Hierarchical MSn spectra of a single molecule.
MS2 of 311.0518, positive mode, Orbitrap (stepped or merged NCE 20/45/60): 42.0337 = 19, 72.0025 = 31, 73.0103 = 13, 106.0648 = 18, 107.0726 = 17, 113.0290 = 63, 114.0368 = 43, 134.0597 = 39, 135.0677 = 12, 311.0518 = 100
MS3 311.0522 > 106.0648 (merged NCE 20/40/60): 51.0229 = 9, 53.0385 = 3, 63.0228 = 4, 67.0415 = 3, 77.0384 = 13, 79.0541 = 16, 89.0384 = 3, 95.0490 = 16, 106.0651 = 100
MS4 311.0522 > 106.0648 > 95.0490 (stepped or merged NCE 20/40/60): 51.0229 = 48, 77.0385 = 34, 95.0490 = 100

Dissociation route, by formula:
C13H15N2O3S2+ -(C6H7NO3S2)-> C7H8N+
Adduct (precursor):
[M+H]+
Elemental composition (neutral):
C13H14N2O3S2
Annotation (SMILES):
Cc1nc(C)c(S(=O)(=O)Nc2ccc3c(c2)COC3)s1
